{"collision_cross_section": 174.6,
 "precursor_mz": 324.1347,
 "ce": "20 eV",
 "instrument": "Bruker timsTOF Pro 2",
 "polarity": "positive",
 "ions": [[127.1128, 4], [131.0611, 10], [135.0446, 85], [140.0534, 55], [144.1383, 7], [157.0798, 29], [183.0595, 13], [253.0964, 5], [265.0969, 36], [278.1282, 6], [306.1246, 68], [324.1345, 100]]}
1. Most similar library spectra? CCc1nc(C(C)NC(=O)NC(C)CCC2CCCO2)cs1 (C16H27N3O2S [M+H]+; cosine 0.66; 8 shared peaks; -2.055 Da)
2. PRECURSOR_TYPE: [M+H]+
3. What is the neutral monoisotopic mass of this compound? 323.1270
4. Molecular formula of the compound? C18H17N3O3
5. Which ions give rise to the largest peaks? 306.1246 C18H16N3O2+; 278.1282 C17H16N3O+; 135.0446 C8H7O2+; 131.0611 C8H7N2+
6. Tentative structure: CN(Cc1ccc(C(=O)O)cc1)C(=O)Cn1ncc2ccccc21
